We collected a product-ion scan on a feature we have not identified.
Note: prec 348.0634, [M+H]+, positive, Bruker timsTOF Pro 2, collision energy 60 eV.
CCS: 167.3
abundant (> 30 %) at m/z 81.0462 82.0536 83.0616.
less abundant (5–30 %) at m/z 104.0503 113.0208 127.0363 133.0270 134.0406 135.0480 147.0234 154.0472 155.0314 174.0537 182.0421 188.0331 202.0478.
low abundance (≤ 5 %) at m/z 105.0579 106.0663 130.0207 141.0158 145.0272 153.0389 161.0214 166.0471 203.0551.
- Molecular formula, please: C13H12F3N3O3S
- Candidate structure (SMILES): C1CN(S(=O)(=O)c2cn(C)cn2)c2cccc(C(F)(F)F)c2O1
